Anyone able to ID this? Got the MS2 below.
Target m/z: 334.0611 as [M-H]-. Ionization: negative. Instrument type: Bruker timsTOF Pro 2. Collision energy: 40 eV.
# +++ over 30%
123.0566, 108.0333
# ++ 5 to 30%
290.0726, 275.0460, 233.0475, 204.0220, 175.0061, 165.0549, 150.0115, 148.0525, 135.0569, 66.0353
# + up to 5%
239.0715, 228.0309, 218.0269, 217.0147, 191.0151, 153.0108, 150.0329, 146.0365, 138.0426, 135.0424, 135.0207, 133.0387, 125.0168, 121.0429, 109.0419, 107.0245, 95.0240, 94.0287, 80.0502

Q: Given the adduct [M-H]-, what is the neutral mass? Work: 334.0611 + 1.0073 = 335.0684 Da.
formula_candidates=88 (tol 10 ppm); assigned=C15H14ClN3O4; error=+3.3 ppm; rdbe=10
What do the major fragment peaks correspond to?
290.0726 C14H13ClN3O2-, loss of carbon dioxide (CO2)
150.0115 C8H5ClN-, loss of C7H8N2O4
148.0525 C7H6N3O-, loss of C8H7ClO3
107.0245 C5H3N2O-, loss of C10H10ClNO3
95.0240 C4H3N2O-, loss of C11H10ClNO3
Possible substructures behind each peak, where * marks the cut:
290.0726 *CN(Cc1ccc(Cl)cc1)C(=O)c1ccc(=O)n(C)n1
150.0115 *CN(*)Cc1ccc(Cl)cc1
107.0245 *c1ccc(=O)n(C)n1
95.0240 *c1ccc(=O)n(*)n1
Record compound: 2-{N-[(4-chlorophenyl)methyl]-1-(1-methyl-6-oxo-1,6-dihydropyridazin-3-yl)formamido}acetic acid [C15H14ClN3O4] Cn1nc(C(=O)N(CC(=O)O)Cc2ccc(Cl)cc2)ccc1=O
